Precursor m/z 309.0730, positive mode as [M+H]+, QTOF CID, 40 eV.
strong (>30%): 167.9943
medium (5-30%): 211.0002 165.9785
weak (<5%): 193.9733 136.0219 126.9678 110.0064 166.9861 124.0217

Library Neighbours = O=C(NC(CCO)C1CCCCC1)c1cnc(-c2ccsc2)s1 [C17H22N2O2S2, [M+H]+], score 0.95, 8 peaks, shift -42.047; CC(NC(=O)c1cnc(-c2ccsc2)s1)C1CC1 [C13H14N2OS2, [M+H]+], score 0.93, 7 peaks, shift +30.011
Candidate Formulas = C14H16N2O2S2 (+1.3 ppm), C13H13ClN4O3 (-6.1 ppm), C12H7F3N6O (+7.7 ppm), C14H13FN2O3S (+8.5 ppm); 76 CHNOPSFCl formulas within 10 ppm
Formula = C14H16N2O2S2
Smiles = COCC(NC(=O)c1cnc(-c2ccsc2)s1)C1CC1
